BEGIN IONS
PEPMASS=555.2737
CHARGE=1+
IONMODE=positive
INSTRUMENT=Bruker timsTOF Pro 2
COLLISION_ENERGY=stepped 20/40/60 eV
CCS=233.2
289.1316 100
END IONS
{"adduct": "[2M+Na]+", "formula": "C17H18N2O"}
